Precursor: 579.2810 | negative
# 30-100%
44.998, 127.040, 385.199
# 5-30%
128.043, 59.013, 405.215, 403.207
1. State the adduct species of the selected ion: [M+HCOO]-
2. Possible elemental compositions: C29H42O9 (-0.2 ppm), C24H49Cl2FN2O3S (+0.6 ppm), C27H48Cl2N2O2S (+2.7 ppm), C26H34F4N8 (-2.7 ppm); 132 CHNOPSFCl formulas within 5 ppm
3. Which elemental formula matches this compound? C29H42O9
4. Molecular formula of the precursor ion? C30H43O11-
5. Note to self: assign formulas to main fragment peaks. 127.040 C6H7O3-, 59.013 C2H3O2-, 44.998 CHO2-
6. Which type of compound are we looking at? Steroids and steroid derivatives
7. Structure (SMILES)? CC1OC(OC2CCC3(C=O)C4CCC5(C)C(C6=CC(=O)OC6)CCC5(O)C4CCC3(O)C2)CC(O)C1O
8. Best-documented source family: Brassicaceae
9. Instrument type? Orbitrap ID-X
10. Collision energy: NCE 30
